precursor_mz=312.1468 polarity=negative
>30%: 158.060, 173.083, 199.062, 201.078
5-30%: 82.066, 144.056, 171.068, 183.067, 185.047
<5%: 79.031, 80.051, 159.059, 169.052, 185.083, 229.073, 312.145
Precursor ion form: [M-H]-
What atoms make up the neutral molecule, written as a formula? C16H19N5O2
Annotate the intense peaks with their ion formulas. 201.078 C10H9N4O-; 199.062 C10H7N4O-; 185.047 C9H5N4O-; 183.067 C10H7N4-; 173.083 C9H9N4-
Any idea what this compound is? 2-cyano-N-[1-(2-hydroxyethyl)-3-(pyridin-3-yl)-1H-pyrazol-5-yl]-2-methylbutanamide
Structure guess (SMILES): CCC(C)(C#N)C(=O)Nc1cc(-c2cccnc2)nn1CCO
MS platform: Bruker timsTOF Pro 2
CE: 40 eV
CCS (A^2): 178.9
